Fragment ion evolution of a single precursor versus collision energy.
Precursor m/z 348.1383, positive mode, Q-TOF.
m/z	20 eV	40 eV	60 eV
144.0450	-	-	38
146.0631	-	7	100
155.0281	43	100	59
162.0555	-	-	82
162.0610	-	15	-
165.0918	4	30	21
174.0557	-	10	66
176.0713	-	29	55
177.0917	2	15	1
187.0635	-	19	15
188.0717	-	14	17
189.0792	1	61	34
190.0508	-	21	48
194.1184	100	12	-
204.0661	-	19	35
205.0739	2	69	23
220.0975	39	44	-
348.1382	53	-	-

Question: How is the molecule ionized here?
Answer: [M+H]+
Question: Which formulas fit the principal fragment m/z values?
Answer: 220.0975 C12H14NO3+; 204.0661 C11H10NO3+; 194.1184 C11H16NO2+; 190.0508 C10H8NO3+; 189.0792 C11H11NO2+; 188.0717 C11H10NO2+; 187.0635 C11H9NO2+; 177.0917 C11H13O2+
Question: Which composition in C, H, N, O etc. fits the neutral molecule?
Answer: C17H21N3O3S
Question: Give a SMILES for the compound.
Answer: CCc1cnc(NC(=O)N2CCc3cc(OC)c(OC)cc3C2)s1
